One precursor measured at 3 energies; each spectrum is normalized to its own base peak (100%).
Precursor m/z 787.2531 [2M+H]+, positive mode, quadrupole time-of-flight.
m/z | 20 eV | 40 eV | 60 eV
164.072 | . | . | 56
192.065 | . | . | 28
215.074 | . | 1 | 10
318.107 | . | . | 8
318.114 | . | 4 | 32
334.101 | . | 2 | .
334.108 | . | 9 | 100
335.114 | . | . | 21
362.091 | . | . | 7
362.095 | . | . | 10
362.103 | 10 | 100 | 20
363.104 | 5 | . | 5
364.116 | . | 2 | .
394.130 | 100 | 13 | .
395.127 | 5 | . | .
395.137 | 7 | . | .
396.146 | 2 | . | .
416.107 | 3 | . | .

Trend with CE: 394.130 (C22H20NO6+) dominant early, 334.108 (C20H16NO4+) dominant late.
Q: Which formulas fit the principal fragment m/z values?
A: 394.130 C22H20NO6+, 362.103 C21H16NO5+, 334.108 C20H16NO4+, 318.114 C20H16NO3+, 164.072 C9H10NO2+
Q: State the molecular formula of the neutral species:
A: C22H19NO6
Q: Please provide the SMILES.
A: COC(=O)c1ccc2ccccc2c1OCC(=O)Nc1ccc2c(c1)OCCO2
